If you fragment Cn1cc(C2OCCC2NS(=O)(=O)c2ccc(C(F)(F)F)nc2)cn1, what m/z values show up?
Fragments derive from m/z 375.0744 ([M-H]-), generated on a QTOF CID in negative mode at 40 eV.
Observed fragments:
-----
81.0455=20 = C4H5N2-
141.0260=10
146.0227=100 = C6H3F3N-
161.0334=87
162.0175=20
209.9842=38 = C6H3F3NO2S-
224.9947=30 = C6H4F3N2O2S-
260.0874=9
261.0955=14
283.0817=19
311.1152=21
375.0760=55 = C14H14F3N4O3S-
-----
CCS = 177.1
